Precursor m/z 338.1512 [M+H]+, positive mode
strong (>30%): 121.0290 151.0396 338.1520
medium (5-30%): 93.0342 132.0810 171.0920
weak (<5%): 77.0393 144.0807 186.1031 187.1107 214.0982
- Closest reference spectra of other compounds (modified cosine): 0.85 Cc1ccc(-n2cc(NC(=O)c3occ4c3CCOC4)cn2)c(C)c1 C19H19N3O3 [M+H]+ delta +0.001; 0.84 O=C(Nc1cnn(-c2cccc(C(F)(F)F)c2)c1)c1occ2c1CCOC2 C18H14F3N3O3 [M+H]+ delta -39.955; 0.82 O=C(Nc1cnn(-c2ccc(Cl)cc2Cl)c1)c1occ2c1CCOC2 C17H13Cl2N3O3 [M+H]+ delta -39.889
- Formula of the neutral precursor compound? C19H19N3O3
- Suggested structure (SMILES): CCc1c(NC(=O)c2occ3c2CCOC3)cnn1-c1ccccc1
- MS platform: Bruker timsTOF Pro 2
- Which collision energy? stepped 20/40/60 eV
